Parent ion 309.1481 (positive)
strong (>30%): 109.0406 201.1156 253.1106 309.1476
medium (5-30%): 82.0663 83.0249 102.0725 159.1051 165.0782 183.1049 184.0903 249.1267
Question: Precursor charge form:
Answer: [M+H]+
Question: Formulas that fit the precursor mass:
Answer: C13H17FN6O2 (+3.6 ppm), C8H15F3N10 (-8.1 ppm), C14H22F2O5 (-8.8 ppm); 36 CHNOPSFCl formulas within 10 ppm
Question: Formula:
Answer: C13H17FN6O2
Question: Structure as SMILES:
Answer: Cc1nc(C(=O)NCC2CC(F)CN2c2nnc(C)o2)c[nH]1
Question: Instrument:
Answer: Bruker timsTOF Pro 2
Question: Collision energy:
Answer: stepped 20/40/60 eV
Question: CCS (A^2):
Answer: 171.6
